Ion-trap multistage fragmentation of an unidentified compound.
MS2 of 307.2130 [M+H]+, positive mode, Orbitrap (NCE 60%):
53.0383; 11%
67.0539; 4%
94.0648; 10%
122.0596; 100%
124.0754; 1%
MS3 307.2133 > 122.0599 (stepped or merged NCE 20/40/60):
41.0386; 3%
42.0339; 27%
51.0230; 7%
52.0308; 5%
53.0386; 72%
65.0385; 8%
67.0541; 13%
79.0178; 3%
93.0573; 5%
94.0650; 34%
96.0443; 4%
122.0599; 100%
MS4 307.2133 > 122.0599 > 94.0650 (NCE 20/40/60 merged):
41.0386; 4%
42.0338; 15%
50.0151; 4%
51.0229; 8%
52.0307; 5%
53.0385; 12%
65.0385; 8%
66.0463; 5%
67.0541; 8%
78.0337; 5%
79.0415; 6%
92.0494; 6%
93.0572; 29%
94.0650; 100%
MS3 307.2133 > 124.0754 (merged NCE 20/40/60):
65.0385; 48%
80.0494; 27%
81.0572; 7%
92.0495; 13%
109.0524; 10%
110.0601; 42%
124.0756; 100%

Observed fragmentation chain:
C16H27N4O2+ -(C9H19N3O)-> C7H8NO+ -(CO)-> C6H8N+
C16H27N4O2+ -(C9H17N3O)-> C7H10NO+
1. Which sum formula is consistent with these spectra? C16H26N4O2
2. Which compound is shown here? N-TERT-BUTYL-4-[(6-METHOXYPYRIDIN-3-YL)METHYL]PIPERAZINE-1-CARBOXAMIDE
3. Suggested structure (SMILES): c1cc(CN2CCN(C(=O)NC(C)(C)C)CC2)cnc1OC
